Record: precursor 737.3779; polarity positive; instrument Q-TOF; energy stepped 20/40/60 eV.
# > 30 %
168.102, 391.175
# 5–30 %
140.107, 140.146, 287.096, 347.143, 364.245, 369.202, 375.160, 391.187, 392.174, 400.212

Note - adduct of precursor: [2M+H]+. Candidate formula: C20H24N4O3. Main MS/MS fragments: 168.102 C9H14NO2+; 140.107 C8H14NO+. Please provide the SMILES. Cc1cc(Oc2ncccn2)ccc1NC(=O)CN1CCCCCCC1=O.
